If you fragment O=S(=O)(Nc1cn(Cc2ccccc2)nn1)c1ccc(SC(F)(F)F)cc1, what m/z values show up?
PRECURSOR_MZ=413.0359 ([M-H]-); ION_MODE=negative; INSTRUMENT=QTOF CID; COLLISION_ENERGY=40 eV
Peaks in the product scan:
# INTERMEDIATE (5 to 30%)
123.999
# DOMINANT (over 30%)
176.999, 192.994, 240.962, 100.968
CCS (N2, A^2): 190.3
